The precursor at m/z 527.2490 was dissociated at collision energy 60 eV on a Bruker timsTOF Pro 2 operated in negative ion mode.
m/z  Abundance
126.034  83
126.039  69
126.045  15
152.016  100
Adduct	[2M-H]-
Neutral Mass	264.1274
Formula	C14H17FN2O2
Precursor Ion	C28H33F2N4O4-
Rdbe	7
Smiles	o1c(NCC2(O)CCCCC2)nc2c(F)cccc12
